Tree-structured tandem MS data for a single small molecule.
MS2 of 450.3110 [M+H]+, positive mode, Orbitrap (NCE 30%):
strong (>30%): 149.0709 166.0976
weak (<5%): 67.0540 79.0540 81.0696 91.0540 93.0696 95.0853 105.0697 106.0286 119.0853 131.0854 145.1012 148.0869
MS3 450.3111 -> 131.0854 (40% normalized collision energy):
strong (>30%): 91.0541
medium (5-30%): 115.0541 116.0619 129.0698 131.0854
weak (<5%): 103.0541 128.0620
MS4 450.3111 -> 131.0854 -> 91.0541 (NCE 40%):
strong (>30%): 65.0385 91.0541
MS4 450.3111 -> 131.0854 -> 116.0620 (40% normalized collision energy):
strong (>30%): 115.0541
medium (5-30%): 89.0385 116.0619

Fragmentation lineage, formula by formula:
C28H40N3O2+ -(C18H29N3O2)-> C10H11+ -(C3H4)-> C7H7+
C28H40N3O2+ -(C18H29N3O2)-> C10H11+ -(CH3)-> C9H8+
formula: C28H39N3O2
name: Nicodicosapent
smiles: CCC=CCC=CCC=CCC=CCC=CCCCC(=O)NCCNC(=O)c1cccnc1
